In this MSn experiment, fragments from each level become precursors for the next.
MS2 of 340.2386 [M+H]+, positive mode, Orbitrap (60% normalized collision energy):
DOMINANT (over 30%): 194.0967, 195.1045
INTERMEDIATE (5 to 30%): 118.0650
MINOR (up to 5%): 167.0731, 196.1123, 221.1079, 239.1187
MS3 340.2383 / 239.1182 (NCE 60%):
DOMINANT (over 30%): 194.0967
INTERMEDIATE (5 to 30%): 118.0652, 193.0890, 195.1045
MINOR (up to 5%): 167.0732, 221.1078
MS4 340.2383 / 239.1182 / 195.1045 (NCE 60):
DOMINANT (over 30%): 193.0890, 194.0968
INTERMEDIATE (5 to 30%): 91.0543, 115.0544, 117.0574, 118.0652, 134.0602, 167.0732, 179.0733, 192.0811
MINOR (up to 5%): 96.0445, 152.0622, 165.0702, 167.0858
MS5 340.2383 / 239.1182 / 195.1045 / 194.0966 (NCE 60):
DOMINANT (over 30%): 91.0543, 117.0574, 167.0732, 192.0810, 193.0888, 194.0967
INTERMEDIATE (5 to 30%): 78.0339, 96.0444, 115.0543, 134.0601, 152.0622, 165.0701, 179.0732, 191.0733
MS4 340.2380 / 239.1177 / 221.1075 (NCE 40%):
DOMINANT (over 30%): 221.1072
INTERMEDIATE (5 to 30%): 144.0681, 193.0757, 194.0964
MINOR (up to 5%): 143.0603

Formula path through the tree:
C21H30N3O+, minus C6H15N gives C15H15N2O+, minus CH2NO gives C14H13N+, minus H gives C14H12N+
C21H30N3O+, minus C6H15N gives C15H15N2O+, minus H2O gives C15H13N2+
FORMULA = C21H29N3O
SMILES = CC(C)N(CCC(C(N)=O)(c1ccccc1)c1ccccn1)C(C)C
NAME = disopyramide
